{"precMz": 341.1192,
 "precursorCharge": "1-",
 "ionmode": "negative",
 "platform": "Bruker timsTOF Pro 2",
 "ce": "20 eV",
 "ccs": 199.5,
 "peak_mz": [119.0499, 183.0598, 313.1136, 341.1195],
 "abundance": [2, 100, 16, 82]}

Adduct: [M-H]-
Neutral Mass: 342.1263
Candidate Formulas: C16H18N6OS (+0.6 ppm), C12H23FN2O6S (+1.1 ppm), C12H21ClF2N4O3 (-1.6 ppm), C23H18O3 (+2.6 ppm), C12H20F2N2O7 (+7.7 ppm); 73 CHNOPSFCl formulas within 10 ppm
Formula: C16H18N6OS
Fragments: 183.0598 C8H11N2OS-
Smiles: c1(CCC)nc(C)c(C(=O)NCc2ccc(-c3nnn[nH]3)cc2)s1
Name: 4-methyl-2-propyl-N-{[4-(1H-1,2,3,4-tetrazol-5-yl)phenyl]methyl}-1,3-thiazole-5-carboxamide
